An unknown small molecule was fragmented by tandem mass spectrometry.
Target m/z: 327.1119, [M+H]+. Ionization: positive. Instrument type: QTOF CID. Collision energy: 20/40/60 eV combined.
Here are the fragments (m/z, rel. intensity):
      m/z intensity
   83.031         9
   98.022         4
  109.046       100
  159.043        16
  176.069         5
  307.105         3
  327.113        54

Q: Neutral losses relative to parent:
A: FH (hydrogen fluoride) to 307.105
Q: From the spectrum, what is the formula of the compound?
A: C16H14F4N2O
Q: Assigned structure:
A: O=C(NCc1ccccc1F)NC(c1ccccc1)C(F)(F)F
